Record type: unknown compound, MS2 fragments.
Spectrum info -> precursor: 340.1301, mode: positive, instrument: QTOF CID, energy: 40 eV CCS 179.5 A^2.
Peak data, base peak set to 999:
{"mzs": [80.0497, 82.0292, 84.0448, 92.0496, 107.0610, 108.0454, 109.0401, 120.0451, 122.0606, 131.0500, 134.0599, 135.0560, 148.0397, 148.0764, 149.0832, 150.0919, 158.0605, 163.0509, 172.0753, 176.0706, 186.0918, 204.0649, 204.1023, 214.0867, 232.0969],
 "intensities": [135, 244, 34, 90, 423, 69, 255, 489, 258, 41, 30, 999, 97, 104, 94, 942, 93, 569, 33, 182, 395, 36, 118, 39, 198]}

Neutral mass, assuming [M+H]+: 340.1301 - 1.0073 = 339.1228 Da.
Formula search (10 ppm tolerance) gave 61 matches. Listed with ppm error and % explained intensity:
C11H17N9O2S +0.7 ppm, 100%
C18H17N3O4 +2.7 ppm, 97%
C13H18ClN7O2 +5.2 ppm, 100%
Result: C18H17N3O4 (+2.7 ppm, RDBE 12). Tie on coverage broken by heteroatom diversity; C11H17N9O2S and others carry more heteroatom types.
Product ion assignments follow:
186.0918 C12H12NO+, loss of C6H6N2O3
163.0509 C8H7N2O2+, loss of C10H11NO2
150.0919 C9H12NO+, loss of C9H6N2O3
135.0560 C7H7N2O+, loss of C11H11NO3
122.0606 C7H8NO+, loss of C11H10N2O3
120.0451 C7H6NO+, loss of C11H12N2O3
109.0401 C5H5N2O+, loss of C13H13NO3
107.0610 C6H7N2+, loss of C12H11NO4
82.0292 C4H4NO+, loss of C14H14N2O3
Fragmentation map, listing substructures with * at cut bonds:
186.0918 *CCC(=O)N1CCCc2cccc(*)c21
163.0509 *CCc1nc(-c2ccoc2)no1
150.0919 *N1CCCc2cccc(O)c21
Final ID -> O=C(CCc1nc(-c2ccoc2)no1)N1CCCc2cccc(O)c21 | C18H17N3O4
